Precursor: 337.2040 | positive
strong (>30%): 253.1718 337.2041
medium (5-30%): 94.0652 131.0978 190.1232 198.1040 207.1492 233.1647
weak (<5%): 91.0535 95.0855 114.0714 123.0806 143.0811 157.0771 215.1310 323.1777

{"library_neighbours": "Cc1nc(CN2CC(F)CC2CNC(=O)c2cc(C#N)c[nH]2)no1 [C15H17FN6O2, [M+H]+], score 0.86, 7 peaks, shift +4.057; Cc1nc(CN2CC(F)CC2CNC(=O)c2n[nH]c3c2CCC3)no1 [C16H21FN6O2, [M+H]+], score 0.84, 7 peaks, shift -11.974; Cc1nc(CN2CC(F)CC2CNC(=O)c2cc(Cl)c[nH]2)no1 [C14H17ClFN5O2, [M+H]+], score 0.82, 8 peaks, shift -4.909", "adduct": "[M+H]+", "neutral_mass": "336.1962", "formula": "C17H25FN4O2", "fragments": "253.1718 C14H22FN2O+; 131.0978 C6H12FN2+; 94.0652 C6H8N+", "groups": "amide; tertiary amine; pyrrolidine", "smiles": "Cc1nc(CN2CC(F)CC2CNC(=O)CC2=CCCCC2)no1", "instrument": "Bruker timsTOF Pro 2", "collision_energy": "20 eV", "ccs": "182.3"}
